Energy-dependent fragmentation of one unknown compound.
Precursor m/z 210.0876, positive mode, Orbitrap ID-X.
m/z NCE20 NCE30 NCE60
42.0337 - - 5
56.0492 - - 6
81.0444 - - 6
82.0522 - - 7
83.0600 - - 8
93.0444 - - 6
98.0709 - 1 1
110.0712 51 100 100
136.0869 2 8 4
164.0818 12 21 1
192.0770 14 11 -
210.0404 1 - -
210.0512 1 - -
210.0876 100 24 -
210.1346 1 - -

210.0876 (C9H12N3O3+) dominates at low energy and 110.0712 (C5H8N3+) at high energy.
Question: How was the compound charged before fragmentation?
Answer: [M+H]+
Question: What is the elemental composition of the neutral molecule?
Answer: C9H11N3O3
Question: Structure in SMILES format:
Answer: C1(=O)CC(C(=O)O)CN1c1ccn(C)n1
